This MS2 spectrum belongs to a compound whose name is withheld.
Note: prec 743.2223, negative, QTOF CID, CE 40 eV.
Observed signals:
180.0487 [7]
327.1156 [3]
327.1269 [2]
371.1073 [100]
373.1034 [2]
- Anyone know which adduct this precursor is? [2M-H]-
- Exact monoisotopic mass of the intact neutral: 372.1144
- Can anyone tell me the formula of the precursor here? C38H39N4O8S2-
- Annotate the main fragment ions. 371.1073 C19H19N2O4S-, 180.0487 C9H10NOS-
- m/z 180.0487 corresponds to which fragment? C9H10NOS-
- What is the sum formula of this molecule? C19H20N2O4S
- Structure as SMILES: c1csc(C2C(C(=O)NCCc3ccc(C(=O)O)cc3)CC(=O)N2C)c1
